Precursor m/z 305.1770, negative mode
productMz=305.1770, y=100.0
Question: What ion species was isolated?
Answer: [M-H]-
Question: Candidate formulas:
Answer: C19H22N4 (-0.6 ppm), C11H26N6O2S (+1.6 ppm), C18H26O4 (+3.8 ppm); 9 CHNOPSFCl formulas within 5 ppm
Question: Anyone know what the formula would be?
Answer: C19H22N4
Question: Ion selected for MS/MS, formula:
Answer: C19H21N4-
Question: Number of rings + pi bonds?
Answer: 11
Question: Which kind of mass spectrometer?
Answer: Orbitrap ID-X
Question: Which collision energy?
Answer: NCE 20
